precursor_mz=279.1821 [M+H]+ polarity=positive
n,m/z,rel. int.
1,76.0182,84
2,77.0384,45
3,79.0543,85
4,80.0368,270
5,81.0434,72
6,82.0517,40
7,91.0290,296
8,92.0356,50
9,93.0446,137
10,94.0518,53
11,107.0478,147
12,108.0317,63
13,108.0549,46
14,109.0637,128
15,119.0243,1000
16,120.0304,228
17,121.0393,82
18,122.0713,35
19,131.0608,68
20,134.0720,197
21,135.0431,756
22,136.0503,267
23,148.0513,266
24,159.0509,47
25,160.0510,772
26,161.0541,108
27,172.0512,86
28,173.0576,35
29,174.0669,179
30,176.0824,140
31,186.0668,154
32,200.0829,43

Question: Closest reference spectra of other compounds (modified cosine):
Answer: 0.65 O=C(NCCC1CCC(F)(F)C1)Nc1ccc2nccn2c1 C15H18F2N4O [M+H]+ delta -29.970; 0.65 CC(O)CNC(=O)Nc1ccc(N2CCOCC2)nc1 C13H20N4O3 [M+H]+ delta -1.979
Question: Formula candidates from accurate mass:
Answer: C14H22N4O2 (+2.0 ppm), C11H23FN4O3 (-2.1 ppm), C14H30OS2 (+3.7 ppm), C12H27N2O3P (-4.0 ppm), C13H26O6 (+6.8 ppm); 7 CHNOPSFCl formulas within 10 ppm
Question: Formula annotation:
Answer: C14H22N4O2
Question: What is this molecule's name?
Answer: 1-[6-(2,6-dimethylmorpholin-4-yl)pyridin-3-yl]-3-ethylurea
Question: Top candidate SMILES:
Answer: CCNC(=O)Nc1ccc(N2CC(C)OC(C)C2)nc1
Question: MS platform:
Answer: Bruker timsTOF Pro 2
Question: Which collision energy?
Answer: 60 eV
Question: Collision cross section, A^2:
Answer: 172.2
